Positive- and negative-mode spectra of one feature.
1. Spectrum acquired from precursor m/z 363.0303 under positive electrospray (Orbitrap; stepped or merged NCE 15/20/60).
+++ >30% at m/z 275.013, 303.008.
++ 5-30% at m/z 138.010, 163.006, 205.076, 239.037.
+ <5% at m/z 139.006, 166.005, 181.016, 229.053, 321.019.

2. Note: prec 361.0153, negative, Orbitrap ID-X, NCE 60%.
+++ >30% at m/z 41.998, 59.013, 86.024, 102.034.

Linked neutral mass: 362.0230 from 363.0303 as [M+H]+, 362.0226 from 361.0153 as [M-H]-
FORMULA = C17H12Cl2N2O3
FRAGMENTS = from the [M+H]+ precursor, 303.008 C15H9Cl2N2O+; 275.013 C14H9Cl2N2+; 239.037 C14H8ClN2+; 163.006 C8H4ClN2+; 138.010 C7H5ClN+
CLASS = Organoheterocyclic compounds > Benzodiazepines > 1,4-benzodiazepines
SMILES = CC(=O)OC1N=C(c2ccccc2Cl)c2cc(Cl)ccc2NC1=O
NAME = Lorazepam acetate
